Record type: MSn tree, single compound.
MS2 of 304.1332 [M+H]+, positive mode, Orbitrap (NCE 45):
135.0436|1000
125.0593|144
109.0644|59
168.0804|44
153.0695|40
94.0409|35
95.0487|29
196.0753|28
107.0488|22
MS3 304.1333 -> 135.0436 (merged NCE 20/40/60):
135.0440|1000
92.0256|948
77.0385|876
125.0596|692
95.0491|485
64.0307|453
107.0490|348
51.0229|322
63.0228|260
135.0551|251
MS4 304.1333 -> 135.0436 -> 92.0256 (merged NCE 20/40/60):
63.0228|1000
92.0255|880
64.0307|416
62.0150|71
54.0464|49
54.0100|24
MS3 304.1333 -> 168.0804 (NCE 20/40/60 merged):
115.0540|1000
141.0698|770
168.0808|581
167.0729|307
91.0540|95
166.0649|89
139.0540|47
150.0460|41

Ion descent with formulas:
C20H18NO2+ -(C12H11N)-> C8H7O2+ -(C2H3O)-> C6H4O+
C20H18NO2+ -(C8H8O2)-> C12H10N+
Q: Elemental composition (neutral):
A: C20H17NO2
Q: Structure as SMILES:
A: COc1cccc(C(=O)Nc2cccc(-c3ccccc3)c2)c1
